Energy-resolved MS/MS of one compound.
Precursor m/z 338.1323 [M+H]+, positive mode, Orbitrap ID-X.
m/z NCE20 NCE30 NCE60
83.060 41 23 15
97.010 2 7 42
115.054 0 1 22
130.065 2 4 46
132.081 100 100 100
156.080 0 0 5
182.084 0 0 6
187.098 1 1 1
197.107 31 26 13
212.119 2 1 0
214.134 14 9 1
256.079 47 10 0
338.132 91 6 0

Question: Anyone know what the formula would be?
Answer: C19H19N3OS
Question: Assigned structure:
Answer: Cn1cc(C2CN(C(=O)Cc3cccs3)Cc3ccccc32)cn1
